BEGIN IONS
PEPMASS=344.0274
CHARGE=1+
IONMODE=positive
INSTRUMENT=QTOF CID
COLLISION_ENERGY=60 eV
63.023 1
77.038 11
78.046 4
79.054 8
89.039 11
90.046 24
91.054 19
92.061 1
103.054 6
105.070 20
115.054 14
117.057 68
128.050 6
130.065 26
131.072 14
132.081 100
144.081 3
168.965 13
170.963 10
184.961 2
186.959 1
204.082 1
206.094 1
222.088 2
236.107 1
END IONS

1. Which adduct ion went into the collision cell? [M+H-H2O]+
2. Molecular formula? C17H16BrNO3
3. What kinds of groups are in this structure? amide; alcohol; benzene ring; aryl bromide
4. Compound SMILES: c12ccccc1N(C(=O)COc1ccc(Br)cc1CO)CC2
5. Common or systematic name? 2-[4-bromo-2-(hydroxymethyl)phenoxy]-1-(2,3-dihydro-1H-indol-1-yl)ethan-1-one
